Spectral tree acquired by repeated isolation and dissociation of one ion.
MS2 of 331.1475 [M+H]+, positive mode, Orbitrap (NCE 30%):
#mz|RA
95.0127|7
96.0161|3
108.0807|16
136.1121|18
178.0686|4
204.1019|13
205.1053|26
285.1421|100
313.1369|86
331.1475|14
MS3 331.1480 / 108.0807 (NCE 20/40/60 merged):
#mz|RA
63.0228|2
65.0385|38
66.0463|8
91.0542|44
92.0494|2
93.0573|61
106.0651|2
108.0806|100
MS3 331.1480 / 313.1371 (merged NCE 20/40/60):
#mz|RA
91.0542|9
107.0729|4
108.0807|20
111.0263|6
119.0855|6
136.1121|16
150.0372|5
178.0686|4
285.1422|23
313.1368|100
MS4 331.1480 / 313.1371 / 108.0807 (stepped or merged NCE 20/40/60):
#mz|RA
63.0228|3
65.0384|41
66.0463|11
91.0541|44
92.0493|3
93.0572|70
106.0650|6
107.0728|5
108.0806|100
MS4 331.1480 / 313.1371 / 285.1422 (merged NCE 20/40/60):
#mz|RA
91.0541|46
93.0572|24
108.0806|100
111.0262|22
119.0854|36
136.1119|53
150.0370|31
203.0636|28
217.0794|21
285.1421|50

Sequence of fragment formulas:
C18H23N2O2S+, minus C11H13NO2S gives C7H10N+
C18H23N2O2S+, minus H2O gives C18H21N2OS+, minus C11H11NOS gives C7H10N+
C18H23N2O2S+, minus H2O gives C18H21N2OS+, minus CO gives C17H21N2S+
Q: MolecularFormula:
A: C18H22N2O2S
Q: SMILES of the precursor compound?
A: CCCC1CC(C)(c2csc(Nc3ccc(C)cc3)n2)OC1=O
